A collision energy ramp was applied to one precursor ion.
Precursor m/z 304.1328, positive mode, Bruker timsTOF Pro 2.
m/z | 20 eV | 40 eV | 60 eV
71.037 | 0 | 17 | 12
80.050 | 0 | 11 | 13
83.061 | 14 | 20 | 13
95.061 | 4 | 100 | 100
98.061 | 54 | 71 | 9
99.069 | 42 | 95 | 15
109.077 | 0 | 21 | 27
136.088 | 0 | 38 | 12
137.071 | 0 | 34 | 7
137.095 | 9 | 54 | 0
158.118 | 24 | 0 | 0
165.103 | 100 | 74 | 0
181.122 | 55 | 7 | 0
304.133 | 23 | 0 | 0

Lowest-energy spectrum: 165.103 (C9H13N2O+) on top. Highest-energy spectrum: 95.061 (C5H7N2+) on top.
1. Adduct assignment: [M+H]+
2. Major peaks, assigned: 165.103 C9H13N2O+; 137.071 C7H9N2O+; 136.088 C7H10N3+; 109.077 C6H9N2+; 99.069 C5H9NO+; 98.061 C5H8NO+; 95.061 C5H7N2+; 83.061 C4H7N2+
3. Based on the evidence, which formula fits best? C12H21N3O4S
4. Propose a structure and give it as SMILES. COCCS(=O)(=O)NC1CCCOC1c1cnn(C)c1
